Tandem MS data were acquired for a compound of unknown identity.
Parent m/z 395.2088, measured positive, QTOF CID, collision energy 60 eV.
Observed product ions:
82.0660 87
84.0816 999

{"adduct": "[M+H]+", "neutral_mass": "394.2005", "precursor_ion": "C22H27N4O3+", "fragments": "84.0816 C5H10N+, 82.0660 C5H8N+", "formula": "C22H26N4O3", "rdbe": "12", "groups": "amide, tertiary amine, benzene ring, pyridine, piperazine, pyrrolidine", "smiles": "CN1CCCC1C(=O)N1CCN(C(=O)c2ccc(Oc3ccccc3)cn2)CC1"}
